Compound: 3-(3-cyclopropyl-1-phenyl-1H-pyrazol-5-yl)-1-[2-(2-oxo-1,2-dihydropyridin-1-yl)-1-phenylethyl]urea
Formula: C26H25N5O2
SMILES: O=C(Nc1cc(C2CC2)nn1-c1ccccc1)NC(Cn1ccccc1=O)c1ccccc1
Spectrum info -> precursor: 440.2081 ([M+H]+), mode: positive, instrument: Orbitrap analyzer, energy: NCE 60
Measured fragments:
Ion m/z,RelativeIntensity
80.049,5
92.049,2
95.049,4
96.044,37
103.054,17
104.049,3
117.057,4
130.065,3
131.060,6
145.039,6
156.081,3
159.055,3
182.084,3
183.092,5
185.058,4
186.066,3
198.067,20
198.091,100
199.087,2
226.097,65
